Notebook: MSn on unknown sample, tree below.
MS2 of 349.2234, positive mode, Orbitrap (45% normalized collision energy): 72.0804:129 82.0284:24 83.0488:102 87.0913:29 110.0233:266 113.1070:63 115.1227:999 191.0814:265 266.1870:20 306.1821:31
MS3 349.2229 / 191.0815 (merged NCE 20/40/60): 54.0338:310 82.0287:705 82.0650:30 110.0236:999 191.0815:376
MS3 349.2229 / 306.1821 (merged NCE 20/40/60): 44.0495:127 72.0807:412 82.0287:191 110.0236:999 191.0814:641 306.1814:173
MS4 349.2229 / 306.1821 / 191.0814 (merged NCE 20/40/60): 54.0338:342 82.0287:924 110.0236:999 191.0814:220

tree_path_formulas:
C18H29N4O3+, minus C8H18N2O gives C10H11N2O2+
C18H29N4O3+, minus C2H5N gives C16H24N3O3+, minus C6H13NO gives C10H11N2O2+
Q: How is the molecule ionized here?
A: [M+H]+
Q: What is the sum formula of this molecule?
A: C18H28N4O3
Q: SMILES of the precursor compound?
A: n1coc(C(=O)N2CCC(CC(=O)N3CCN(CC)CC3)CC2)c1C
